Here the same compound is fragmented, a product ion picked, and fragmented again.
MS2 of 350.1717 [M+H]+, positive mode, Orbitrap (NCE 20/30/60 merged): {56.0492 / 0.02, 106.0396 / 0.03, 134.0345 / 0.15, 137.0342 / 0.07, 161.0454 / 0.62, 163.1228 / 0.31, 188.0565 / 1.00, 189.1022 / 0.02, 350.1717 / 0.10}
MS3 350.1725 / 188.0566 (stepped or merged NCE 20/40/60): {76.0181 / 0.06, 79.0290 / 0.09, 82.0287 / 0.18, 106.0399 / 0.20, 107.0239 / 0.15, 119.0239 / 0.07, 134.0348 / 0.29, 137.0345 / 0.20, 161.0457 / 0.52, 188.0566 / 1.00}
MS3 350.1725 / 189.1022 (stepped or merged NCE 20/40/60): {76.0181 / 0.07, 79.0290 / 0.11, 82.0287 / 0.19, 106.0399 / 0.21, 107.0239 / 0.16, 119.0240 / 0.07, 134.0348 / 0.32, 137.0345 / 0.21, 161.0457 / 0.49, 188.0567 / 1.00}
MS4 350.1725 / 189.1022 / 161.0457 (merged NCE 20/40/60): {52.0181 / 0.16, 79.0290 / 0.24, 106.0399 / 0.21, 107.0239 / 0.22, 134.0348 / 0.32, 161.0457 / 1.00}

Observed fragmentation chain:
C18H20N7O+, minus C10H14N2 gives C8H6N5O+
C18H20N7O+, minus C7H7N5 gives C11H13N2O+
Elemental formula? C18H19N7O
Title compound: 4-(pyridin-3-yl)-N-[6-(2H-1,2,3-triazol-2-yl)pyridin-3-yl]piperidine-1-carboxamide
Structure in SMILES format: O=C(Nc1ccc(-n2nccn2)nc1)N1CCC(c2cccnc2)CC1
